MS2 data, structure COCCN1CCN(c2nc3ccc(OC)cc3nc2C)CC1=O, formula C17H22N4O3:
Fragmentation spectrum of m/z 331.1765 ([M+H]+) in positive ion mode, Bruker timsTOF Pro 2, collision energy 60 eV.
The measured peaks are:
132.0683:100[C8H8N2+] 173.0714:54[C10H9N2O+] 173.0949:41 160.0630:37[C9H8N2O+] 175.0858:24[C10H11N2O+] 187.0773:23 214.0975:21[C12H12N3O+] 159.0792:19 201.0899:16 200.0831:15[C11H10N3O+] 117.0211:14 77.0384:13[C6H5+] 216.1128:13[C12H14N3O+] 70.0648:12[C4H8N+] 158.0743:12 202.0976:12[C11H12N3O+]
